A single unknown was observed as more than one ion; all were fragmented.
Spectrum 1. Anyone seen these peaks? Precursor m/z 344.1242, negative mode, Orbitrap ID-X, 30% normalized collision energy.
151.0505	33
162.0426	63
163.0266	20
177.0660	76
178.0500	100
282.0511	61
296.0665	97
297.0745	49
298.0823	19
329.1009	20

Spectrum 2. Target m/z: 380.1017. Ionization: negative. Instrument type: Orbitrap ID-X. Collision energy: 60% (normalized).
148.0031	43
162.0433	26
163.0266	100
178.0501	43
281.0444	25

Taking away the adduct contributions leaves 345.1315 from 344.1242 as [M-H]-; 345.1323 from 380.1017 as [M+Cl]-.
formula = C17H19N3O5
fragments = from the [M-H]- precursor, 296.0665 C15H10N3O4-, 178.0500 C9H8NO3-, 177.0660 C9H9N2O2-, 162.0426 C8H6N2O2-, 151.0505 C7H7N2O2-
smiles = COc1cc(OC)c(OC)cc1C=NNC(=O)c1ccc(=O)n(C)c1
